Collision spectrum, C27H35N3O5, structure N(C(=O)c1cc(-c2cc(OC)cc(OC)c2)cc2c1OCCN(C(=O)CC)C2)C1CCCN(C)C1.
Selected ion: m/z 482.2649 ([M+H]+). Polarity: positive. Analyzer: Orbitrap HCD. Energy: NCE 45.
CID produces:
- TALL: 98.0962 [C6H12N+], 287.0914
- MEDIUM: 70.0650 [C4H8N+], 269.0809 [C16H13O4+], 312.1231 [C18H18NO4+], 368.1488 [C21H22NO5+]
- SHORT: 113.1071 [C6H13N2+], 383.1967 [C22H27N2O4+]
